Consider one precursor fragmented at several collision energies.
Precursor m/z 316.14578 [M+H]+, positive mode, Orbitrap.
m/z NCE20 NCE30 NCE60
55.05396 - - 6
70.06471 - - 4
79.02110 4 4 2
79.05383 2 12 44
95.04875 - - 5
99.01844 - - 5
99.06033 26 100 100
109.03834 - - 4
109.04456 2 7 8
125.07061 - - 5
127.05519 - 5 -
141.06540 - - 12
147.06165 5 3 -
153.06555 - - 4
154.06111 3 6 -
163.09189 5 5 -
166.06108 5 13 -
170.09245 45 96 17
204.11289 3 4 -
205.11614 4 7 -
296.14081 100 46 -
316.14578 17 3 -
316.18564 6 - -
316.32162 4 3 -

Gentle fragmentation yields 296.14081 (C14H19FN3O3+) as the main ion, while stronger fragmentation makes 99.06033 (C6H8F+) the main ion.
Fragments: 296.14081 C14H19FN3O3+; 170.09245 C7H12N3O2+; 166.06108 C7H8N3O2+; 141.06540 C6H9N2O2+; 99.06033 C6H8F+; 79.05383 C6H7+
Formula: C14H19F2N3O3
Smiles: C1CCN(C(=O)C2CCC(F)(F)CC2)CC12NC(=O)NC2=O
